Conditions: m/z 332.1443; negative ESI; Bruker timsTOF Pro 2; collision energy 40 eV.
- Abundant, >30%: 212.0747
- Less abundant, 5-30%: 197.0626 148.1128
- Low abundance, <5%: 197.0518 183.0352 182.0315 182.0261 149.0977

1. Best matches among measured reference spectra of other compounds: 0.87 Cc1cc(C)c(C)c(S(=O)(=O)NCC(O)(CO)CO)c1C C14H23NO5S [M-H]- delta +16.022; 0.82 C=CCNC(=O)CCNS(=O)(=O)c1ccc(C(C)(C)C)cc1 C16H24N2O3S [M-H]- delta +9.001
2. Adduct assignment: [M-H]-
3. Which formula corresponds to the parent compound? C17H23N3O2S
4. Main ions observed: 212.0747 C10H14NO2S-; 197.0626 C10H13O2S-; 183.0352 C8H9NO2S-
5. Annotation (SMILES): CCC(C)c1ccc(S(=O)(=O)NC(C)c2nccnc2C)cc1
6. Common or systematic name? 4-(butan-2-yl)-N-[(1S)-1-(3-methylpyrazin-2-yl)ethyl]benzene-1-sulfonamide
